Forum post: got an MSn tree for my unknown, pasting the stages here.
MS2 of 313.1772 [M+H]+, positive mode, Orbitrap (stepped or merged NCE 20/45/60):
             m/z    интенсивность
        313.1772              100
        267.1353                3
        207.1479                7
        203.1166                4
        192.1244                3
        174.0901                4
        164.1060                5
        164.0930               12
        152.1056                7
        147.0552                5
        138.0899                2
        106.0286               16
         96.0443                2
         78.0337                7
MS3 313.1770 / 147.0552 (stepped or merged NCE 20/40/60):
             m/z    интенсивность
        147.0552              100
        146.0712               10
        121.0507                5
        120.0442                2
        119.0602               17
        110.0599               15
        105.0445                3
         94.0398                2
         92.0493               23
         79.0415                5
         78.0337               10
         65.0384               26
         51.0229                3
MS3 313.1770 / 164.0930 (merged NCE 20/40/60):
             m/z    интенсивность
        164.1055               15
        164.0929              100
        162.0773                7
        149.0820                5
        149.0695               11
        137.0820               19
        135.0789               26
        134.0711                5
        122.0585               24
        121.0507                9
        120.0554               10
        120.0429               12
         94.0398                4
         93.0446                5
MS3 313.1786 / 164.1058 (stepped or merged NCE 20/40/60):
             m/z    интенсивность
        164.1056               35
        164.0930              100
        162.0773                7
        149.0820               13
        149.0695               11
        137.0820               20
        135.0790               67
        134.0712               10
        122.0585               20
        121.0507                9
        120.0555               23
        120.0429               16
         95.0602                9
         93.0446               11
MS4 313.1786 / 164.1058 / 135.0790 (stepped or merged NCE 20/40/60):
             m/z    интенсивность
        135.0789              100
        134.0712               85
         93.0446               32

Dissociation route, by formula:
C16H21N6O+, minus C9H11NO gives C7H10N5+
C16H21N6O+, minus C8H9N2O gives C8H12N4+, minus CH3N gives C7H9N3+
1. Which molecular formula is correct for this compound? C16H20N6O
2. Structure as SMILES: CN(C)c1nc(N2CCCC2)ncc1NC(=O)c1cccnc1
